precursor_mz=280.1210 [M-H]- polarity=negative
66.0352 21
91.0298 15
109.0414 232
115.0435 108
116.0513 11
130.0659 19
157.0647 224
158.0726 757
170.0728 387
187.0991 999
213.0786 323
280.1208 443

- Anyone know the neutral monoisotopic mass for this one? 281.1277
- Molecular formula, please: C15H15N5O
- Fragmentation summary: 213.0786 C11H9N4O-; 187.0991 C10H11N4-; 170.0728 C10H8N3-; 158.0726 C9H8N3-; 109.0414 C5H5N2O-
- Which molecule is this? N-[2-(3-phenyl-1H-1,2,4-triazol-5-yl)ethyl]-1H-pyrrole-2-carboxamide
- Structure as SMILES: O=C(NCCc1nc(-c2ccccc2)n[nH]1)c1ccc[nH]1
- Which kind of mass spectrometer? Bruker timsTOF Pro 2
- Which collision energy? 20/40/60 eV combined
- Collision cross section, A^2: 167.6
